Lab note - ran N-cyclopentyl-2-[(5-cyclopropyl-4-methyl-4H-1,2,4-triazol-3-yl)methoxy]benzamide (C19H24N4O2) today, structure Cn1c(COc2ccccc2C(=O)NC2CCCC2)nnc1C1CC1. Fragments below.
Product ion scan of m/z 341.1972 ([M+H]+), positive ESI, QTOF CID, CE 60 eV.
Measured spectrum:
strong (>30%): 68.0497 [C4H6N+] 82.0653 [C5H8N+] 136.0874 [C7H10N3+]
medium (5-30%): 78.0343 [C5H4N+] 95.0610 121.0640 122.0712 [C6H8N3+] 134.0717 [C7H8N3+] 135.0793
weak (<5%): 81.0447 [C4H5N2+] 96.0562 [C4H6N3+] 108.0564 [C5H6N3+]
Ion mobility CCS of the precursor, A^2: 190.1
